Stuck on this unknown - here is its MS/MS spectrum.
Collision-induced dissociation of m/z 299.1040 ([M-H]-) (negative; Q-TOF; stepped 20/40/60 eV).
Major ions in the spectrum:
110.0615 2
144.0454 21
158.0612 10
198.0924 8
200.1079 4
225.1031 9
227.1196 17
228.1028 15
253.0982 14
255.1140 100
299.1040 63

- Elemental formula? C16H16N2O4
- Give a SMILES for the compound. O=C(O)C1CCCCN1C(=O)c1cccc(-c2cnco2)c1
